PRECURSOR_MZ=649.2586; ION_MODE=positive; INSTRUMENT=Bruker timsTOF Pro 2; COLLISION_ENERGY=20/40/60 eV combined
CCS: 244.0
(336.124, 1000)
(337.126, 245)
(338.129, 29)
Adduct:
[2M+Na]+
So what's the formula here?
C16H16FN5O
